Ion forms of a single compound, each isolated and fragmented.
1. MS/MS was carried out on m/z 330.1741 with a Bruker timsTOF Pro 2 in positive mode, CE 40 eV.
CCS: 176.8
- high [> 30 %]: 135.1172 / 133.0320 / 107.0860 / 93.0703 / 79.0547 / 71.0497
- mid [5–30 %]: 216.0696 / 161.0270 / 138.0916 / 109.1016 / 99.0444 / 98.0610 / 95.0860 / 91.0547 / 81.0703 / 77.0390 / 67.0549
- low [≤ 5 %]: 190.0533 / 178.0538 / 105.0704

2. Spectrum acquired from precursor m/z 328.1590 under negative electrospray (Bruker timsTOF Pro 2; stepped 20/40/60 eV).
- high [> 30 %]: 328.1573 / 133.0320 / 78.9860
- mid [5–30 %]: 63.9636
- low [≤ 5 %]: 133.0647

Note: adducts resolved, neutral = 329.1668 from 330.1741 as [M+H]+; 329.1663 from 328.1590 as [M-H]-.
Formula	C16H27NO4S
Fragments	from the [M+H]+ precursor, 135.1172 C10H15+; 107.0860 C8H11+; 93.0703 C7H9+; 79.0547 C6H7+; 71.0497 C4H7O+
Smiles	CS(=O)(=O)C1(C(=O)NCC2CCC3(CCCCC3)O2)CCC1
Name	1-methanesulfonyl-N-({1-oxaspiro[4.5]decan-2-yl}methyl)cyclobutane-1-carboxamide
